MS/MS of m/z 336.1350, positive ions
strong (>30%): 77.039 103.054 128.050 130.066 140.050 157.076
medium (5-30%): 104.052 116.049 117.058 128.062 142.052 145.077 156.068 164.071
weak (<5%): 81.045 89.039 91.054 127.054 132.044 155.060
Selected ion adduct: [M+H]+. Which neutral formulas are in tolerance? C12H22F4NO3P (+1.1 ppm), C19H17N3O3 (+2.2 ppm), C9H23FN3O7P (+5.8 ppm), C14H26ClN3S2 (+6.1 ppm), C19H20ClF2N (+7.4 ppm); 60 CHNOPSFCl formulas within 10 ppm. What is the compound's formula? C19H17N3O3. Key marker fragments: 77.039 = phenyl. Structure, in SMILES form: COC(=O)c1ccc(NC(=O)Cn2cc(-c3ccccc3)cn2)cc1. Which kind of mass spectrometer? Bruker timsTOF Pro 2. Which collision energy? 60 eV. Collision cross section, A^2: 188.2.
